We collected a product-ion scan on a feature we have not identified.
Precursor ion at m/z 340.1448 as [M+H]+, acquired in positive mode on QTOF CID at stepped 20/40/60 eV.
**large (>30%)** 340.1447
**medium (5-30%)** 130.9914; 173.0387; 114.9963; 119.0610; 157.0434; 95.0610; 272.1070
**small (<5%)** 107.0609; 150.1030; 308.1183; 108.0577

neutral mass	339.1365
precursor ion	C14H22N5O3S+
fragments	157.0434 C6H9N2OS+, 130.9914 C3H3N2O2S+, 119.0610 C7H7N2+, 114.9963 C3H3N2OS+, 95.0610 C5H7N2+
formula	C14H21N5O3S
rdbe	7
groups	methoxy, sulfonamide, pyrrolidine, imidazole, pyrazole
smiles	COC1CC(c2ncc[nH]2)N(S(=O)(=O)c2cnn(C(C)C)c2)C1
